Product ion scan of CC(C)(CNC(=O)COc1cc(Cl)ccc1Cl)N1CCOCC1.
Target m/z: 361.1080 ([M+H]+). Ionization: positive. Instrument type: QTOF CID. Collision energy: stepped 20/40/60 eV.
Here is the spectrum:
361.1090 (100, C16H23Cl2N2O3+), 274.0402 (81, C12H14Cl2NO2+), 88.0759 (56, C4H10NO+), 174.9716 (43, C7H5Cl2O+), 111.0002 (33, C6H4Cl+), 84.0810 (26, C5H10N+), 113.0842 (21, C6H11NO+), 144.9612 (18, C6H3Cl2+), 72.0811 (17, C4H10N+), 146.9766 (15, C6H5Cl2+), 70.0653 (10, C4H8N+), 71.0730 (9, C4H9N+), 98.0604 (8, C5H8NO+)
